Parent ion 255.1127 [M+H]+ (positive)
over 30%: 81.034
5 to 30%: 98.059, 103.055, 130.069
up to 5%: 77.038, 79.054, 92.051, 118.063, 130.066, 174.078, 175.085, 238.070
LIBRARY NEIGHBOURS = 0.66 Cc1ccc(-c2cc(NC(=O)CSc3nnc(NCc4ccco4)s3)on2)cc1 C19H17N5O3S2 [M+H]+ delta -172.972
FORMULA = C15H14N2O2
SMILES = N#Cc1ccc(CCC(=O)NCc2ccco2)cc1
NAME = 3-(4-cyanophenyl)-N-[(furan-2-yl)methyl]propanamide
INSTRUMENT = Bruker timsTOF Pro 2
COLLISION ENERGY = stepped 20/40/60 eV
CCS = 159.4
